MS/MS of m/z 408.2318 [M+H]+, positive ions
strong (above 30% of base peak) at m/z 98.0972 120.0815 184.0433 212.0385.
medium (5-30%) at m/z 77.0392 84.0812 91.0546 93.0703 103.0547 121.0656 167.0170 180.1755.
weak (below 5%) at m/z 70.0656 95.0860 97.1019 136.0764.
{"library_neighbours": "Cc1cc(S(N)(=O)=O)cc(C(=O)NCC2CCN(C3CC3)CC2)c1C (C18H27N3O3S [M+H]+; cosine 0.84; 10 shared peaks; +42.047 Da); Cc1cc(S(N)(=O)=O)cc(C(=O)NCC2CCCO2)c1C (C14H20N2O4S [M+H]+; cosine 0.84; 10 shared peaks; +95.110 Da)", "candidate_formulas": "C21H33N3O3S (+0.6 ppm), C29H29NO (-1.0 ppm), C26H30FNO2 (-3.8 ppm), C14H30FN9O2S (+4.4 ppm); 62 CHNOPSFCl formulas within 10 ppm", "formula": "C21H33N3O3S", "diagnostic_ions": "84.0812 = tetrahydropyridinium (piperidine type); 77.0392 = phenyl", "smiles": "Cc1cc(S(N)(=O)=O)cc(C(=O)NC2CCN(CC3CCCCC3)CC2)c1C", "instrument": "Bruker timsTOF Pro 2", "collision_energy": "60 eV", "ccs": "209.5"}
